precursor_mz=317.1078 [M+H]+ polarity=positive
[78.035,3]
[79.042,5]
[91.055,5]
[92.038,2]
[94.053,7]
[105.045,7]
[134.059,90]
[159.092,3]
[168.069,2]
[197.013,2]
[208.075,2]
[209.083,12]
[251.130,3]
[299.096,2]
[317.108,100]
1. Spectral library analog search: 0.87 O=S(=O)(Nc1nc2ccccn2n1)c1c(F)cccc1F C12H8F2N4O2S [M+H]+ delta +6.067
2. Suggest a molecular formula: C15H16N4O2S
3. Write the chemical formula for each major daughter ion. 91.055 C7H7+
4. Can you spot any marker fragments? 91.055 = benzyl/tropylium
5. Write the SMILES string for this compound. CC(C)c1cccc(S(=O)(=O)Nc2nc3ccccn3n2)c1
6. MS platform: Bruker timsTOF Pro 2
7. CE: 20/40/60 eV combined
8. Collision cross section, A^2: 177.3
